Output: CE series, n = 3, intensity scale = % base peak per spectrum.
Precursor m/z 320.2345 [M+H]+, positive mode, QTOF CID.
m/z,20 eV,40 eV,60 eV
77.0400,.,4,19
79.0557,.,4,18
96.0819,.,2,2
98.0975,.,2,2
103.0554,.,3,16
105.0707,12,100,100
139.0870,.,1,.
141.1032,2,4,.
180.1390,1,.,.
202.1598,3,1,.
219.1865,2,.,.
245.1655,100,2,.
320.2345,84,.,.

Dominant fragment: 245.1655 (C15H21N2O+) at low energy, 105.0707 (C8H9+) at high energy.
Question: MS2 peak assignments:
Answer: 245.1655 C15H21N2O+; 105.0707 C8H9+; 103.0554 C8H7+; 79.0557 C6H7+; 77.0400 C6H5+
Question: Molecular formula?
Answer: C18H29N3O2
Question: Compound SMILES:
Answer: CC(O)CNC(=O)NCC1CCN(Cc2ccc(C)cc2)CC1
Question: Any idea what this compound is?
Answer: 3-[(2R)-2-hydroxypropyl]-1-({1-[(4-methylphenyl)methyl]piperidin-4-yl}methyl)urea
